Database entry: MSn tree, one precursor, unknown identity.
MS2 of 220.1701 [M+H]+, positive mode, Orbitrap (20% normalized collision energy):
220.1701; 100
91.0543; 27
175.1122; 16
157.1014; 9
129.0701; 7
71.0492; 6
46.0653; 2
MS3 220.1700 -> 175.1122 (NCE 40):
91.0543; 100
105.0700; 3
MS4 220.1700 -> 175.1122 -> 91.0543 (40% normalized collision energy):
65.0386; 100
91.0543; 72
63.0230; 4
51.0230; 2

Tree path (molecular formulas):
C14H22NO+ -(C2H7N)-> C12H15O+ -(C5H8O)-> C7H7+
Formula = C14H21NO
Smiles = CCNC(Cc1ccccc1)C1CCCO1
Name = Zylofuramine
